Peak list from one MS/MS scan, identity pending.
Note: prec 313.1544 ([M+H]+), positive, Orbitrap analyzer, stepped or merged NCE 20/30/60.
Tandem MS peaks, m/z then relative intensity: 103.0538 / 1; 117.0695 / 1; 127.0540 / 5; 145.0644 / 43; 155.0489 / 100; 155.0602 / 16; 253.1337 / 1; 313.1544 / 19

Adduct [M+H]+ -> M = 313.1544 - 1.0073 = 312.1471 Da
Even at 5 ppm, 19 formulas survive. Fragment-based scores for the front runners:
C8H18F2N8O3 +0.4 ppm, 90%
C18H20N2O3 -0.9 ppm, 100%
C9H22FN6O3P -1.2 ppm, 98%
Tie-break: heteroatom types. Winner C18H20N2O3 (-0.9 ppm, RDBE 10); runner-up C9H22FN6O3P needs more element kinds.
Subformula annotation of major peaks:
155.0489 C11H7O+, loss of C7H14N2O2
127.0540 C10H7+, loss of C8H14N2O3
Proposed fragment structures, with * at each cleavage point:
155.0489 *C(=O)c1cccc2ccccc12
127.0540 *c1cccc2ccccc12
Formula C18H20N2O3 - structure O=C(O)CCN1CCN(C(=O)c2cccc3ccccc23)CC1.
Similar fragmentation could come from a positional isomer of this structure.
